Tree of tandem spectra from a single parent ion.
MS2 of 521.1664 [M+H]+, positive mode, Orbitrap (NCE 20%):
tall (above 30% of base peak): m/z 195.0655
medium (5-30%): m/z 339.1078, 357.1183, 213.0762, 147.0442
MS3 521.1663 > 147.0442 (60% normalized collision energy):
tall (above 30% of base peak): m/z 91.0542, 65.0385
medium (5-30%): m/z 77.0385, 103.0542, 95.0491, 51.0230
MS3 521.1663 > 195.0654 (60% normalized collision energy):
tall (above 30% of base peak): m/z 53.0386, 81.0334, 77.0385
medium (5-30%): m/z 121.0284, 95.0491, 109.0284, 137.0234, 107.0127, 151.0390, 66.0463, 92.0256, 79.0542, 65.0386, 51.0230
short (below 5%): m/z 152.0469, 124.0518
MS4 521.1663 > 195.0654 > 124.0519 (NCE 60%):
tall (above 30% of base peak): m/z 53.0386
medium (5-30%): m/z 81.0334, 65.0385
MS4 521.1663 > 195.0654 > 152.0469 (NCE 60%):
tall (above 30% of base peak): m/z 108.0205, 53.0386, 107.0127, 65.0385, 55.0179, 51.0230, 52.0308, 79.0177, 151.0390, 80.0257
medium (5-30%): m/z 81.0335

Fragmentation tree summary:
C25H29O12+ -(C16H22O10)-> C9H7O2+
C25H29O12+ -(C15H18O8)-> C10H11O4+ -(C3H3O2)-> C7H8O2+
C25H29O12+ -(C15H18O8)-> C10H11O4+ -(C2H3O)-> C8H8O3+
FORMULA: C25H28O12
SMILES: COc1cc(C(=O)OCC2OC(Oc3ccccc3C=CC(=O)O)C(O)C(O)C2O)cc(OC)c1OC
